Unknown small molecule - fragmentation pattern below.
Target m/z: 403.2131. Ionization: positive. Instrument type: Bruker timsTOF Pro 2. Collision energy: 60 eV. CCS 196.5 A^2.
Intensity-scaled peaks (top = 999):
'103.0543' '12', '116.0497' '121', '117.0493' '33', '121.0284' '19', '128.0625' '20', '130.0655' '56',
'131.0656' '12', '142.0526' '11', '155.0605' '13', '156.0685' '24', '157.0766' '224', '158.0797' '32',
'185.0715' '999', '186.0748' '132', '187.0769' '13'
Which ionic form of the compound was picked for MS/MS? [M+H]+. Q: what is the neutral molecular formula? C24H26N4O2. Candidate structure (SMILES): Cc1ccn(-c2ccc(C(=O)Nc3ccc(C(=O)N4CCC(C)CC4)cc3)cc2)n1. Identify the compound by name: 4-(3-methyl-1H-pyrazol-1-yl)-N-[4-(4-methylpiperidine-1-carbonyl)phenyl]benzamide.
